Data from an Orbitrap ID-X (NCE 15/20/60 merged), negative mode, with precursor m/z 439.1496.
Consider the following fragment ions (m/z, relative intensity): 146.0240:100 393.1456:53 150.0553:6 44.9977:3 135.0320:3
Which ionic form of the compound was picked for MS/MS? [M+HCOO]-. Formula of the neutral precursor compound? C22H22N2O5. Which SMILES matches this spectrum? COC(=O)c1ccc(NC(=O)CCCCCN2C(=O)c3ccccc3C2=O)cc1.
